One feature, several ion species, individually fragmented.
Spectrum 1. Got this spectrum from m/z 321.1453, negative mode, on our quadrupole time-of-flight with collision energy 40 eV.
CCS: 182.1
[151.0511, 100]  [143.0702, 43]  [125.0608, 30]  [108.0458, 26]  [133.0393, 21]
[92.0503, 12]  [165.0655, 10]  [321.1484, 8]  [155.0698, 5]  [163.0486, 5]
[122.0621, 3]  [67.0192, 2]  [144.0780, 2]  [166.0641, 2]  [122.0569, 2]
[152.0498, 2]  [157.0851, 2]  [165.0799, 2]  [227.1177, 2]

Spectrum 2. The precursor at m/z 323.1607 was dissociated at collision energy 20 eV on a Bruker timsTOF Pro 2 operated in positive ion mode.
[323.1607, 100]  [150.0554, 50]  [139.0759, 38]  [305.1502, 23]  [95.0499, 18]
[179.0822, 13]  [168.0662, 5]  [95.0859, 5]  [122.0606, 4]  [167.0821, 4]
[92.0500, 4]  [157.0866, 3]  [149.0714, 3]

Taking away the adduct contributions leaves 322.1526 from 321.1453 as [M-H]-; 322.1534 from 323.1607 as [M+H]+.
- Formula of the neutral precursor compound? C16H22N2O5
- Annotate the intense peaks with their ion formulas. from the [M+H]+ precursor, 305.1502 C16H21N2O4+, 179.0822 C9H11N2O2+, 150.0554 C8H8NO2+, 139.0759 C8H11O2+, 95.0499 C6H7O+
- Proposed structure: COc1cc(C)cnc1C(=O)NCC(C(=O)O)C1CCOCC1
